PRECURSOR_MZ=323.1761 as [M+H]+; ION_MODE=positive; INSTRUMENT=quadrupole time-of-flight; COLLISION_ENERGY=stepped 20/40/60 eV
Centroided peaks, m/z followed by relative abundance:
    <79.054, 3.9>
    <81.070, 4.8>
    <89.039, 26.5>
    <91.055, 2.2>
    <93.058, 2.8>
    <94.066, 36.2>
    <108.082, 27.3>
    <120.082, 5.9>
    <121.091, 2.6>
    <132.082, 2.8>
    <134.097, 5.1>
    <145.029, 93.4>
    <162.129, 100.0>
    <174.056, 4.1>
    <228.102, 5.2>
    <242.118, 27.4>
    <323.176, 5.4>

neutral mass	322.1681
formula	C20H22N2O2
rdbe	11
smiles	Cn1cccc1C1CCCCCN1C(=O)c1cc2ccccc2o1
